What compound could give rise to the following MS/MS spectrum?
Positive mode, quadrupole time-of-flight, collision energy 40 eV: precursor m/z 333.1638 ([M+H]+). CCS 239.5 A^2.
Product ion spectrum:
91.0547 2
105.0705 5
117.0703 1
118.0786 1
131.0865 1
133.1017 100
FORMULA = C18H24N2O2S
SMILES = Cc1cc(C)c(CNCCc2ccc(S(N)(=O)=O)cc2)c(C)c1
